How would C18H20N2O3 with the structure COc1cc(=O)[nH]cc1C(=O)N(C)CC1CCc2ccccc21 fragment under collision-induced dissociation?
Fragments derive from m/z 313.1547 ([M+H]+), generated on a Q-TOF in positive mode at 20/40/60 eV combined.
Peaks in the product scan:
313.1558 -- 1000 "C18H21N2O3+"
152.0348 -- 292 "C7H6NO3+"
131.0861 -- 216 "C10H11+"
91.0547 -- 148 "C7H7+"
124.0399 -- 138 "C6H6NO2+"
183.0773 -- 65 "C8H11N2O3+"
129.0704 -- 54 "C10H9+"
96.0447 -- 47 "C5H6NO+"
145.1019 -- 44 "C11H13+"
116.0625 -- 42 "C9H8+"
138.0192 -- 35 "C6H4NO3+"
166.0505 -- 31 "C8H8NO3+"
115.0547 -- 28 "C9H7+"
95.0371 -- 27 "C5H5NO+"
125.0239 -- 24
151.0510 -- 22 "C7H7N2O2+"
154.0504 -- 20 "C7H8NO3+"
